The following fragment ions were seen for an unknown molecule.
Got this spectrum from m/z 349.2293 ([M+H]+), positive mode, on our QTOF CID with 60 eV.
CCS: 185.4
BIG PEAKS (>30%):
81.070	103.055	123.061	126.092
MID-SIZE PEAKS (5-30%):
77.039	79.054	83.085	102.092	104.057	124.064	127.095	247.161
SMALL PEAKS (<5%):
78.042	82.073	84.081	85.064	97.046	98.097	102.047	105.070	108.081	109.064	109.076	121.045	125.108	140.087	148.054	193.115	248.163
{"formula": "C20H29FN2O2", "name": "4-(2,2-dimethylpropanamido)-N-[2-(3-fluorophenyl)ethyl]cyclohexane-1-carboxamide", "smiles": "CC(C)(C)C(=O)NC1CCC(C(=O)NCCc2cccc(F)c2)CC1"}
